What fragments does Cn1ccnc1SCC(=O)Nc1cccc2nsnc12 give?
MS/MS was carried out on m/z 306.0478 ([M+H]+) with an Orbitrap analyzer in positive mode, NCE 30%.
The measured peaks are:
DOMINANT (above 30% of base peak): 155.0270 [C6H7N2OS+]. INTERMEDIATE (5-30%): 127.0321 [C5H7N2S+] 192.0224 [C8H6N3OS+] 306.0482 [C12H12N5OS2+]. MINOR (below 5%): 113.0165 [C4H5N2S+] 288.0376 [C12H10N5S2+].
